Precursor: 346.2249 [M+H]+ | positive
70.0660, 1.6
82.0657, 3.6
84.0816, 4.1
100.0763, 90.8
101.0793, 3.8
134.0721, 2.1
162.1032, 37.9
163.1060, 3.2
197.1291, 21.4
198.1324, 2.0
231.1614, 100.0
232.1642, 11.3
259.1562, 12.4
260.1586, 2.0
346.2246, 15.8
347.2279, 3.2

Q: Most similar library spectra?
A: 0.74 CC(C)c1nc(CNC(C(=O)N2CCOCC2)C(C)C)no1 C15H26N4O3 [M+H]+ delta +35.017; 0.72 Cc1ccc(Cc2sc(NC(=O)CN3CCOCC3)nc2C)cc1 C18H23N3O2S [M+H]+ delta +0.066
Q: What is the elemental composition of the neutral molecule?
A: C18H27N5O2
Q: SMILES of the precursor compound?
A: C(=O)(C1CCCN1Cc1nnc(C2CC2)n1C1CC1)N1CCOCC1
Q: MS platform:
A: Bruker timsTOF Pro 2
Q: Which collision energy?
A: 20/40/60 eV combined
Q: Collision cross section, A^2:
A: 187.4
